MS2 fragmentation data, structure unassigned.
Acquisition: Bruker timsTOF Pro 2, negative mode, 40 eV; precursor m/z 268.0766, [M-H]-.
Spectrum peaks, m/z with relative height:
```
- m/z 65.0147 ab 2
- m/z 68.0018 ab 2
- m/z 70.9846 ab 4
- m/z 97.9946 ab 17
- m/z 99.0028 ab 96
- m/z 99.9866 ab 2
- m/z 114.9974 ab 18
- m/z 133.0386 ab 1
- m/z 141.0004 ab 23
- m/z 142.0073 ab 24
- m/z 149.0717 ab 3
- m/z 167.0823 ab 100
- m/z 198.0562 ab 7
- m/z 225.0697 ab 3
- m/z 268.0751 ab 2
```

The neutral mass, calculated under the [M-H]- assumption, is 268.0766 + 1.0073 = 269.0839 Da.
26 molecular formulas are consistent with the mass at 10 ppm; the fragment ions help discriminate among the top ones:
C11H15N3O3S +1.7 ppm, 96%
C8H16FN3O4S -2.5 ppm, 98%
C6H16ClN7OS +4.9 ppm, 96%
C8H13F2N3O5 +5.8 ppm, 51%
Equal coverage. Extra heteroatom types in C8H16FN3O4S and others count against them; C11H15N3O3S stands (+1.7 ppm, RDBE 6).
Interpretation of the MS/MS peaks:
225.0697 C10H13N2O2S-, loss of isocyanic acid (CHNO)
142.0073 C4H4N3OS-, loss of C7H10O2
99.0028 C3H3N2S-, loss of C8H11NO3
97.9946 C3H2N2S-, loss of C8H12NO3
Give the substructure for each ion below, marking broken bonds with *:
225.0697 *c1cnc(NC(=O)CCC2CCCO2)s1
142.0073 *Nc1ncc(C(N)=O)s1
99.0028 *Nc1ncc(*)s1
97.9946 *Nc1ncc(*)s1
Formula C11H15N3O3S - structure NC(=O)c1cnc(NC(=O)CCC2CCCO2)s1.
